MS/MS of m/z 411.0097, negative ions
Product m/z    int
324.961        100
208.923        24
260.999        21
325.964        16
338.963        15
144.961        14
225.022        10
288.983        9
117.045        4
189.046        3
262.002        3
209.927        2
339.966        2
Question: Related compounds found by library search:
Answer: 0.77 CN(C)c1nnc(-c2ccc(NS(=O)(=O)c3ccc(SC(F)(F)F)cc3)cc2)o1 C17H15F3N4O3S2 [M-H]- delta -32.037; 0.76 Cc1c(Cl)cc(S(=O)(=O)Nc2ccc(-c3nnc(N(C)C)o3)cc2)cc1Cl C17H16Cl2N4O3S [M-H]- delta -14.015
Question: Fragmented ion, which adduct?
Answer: [M-H]-
Question: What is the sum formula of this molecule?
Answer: C16H14Cl2N4O3S
Question: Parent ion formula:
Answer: C16H13Cl2N4O3S-
Question: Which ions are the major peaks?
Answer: 208.923 C6H3Cl2O2S-, 144.961 C6H3Cl2-, 117.045 C7H5N2-
Question: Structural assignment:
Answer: CN(C)c1nnc(-c2ccc(NS(=O)(=O)c3ccc(Cl)cc3Cl)cc2)o1
Question: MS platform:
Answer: Bruker timsTOF Pro 2
Question: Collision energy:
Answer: 40 eV
Question: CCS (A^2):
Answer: 210.9
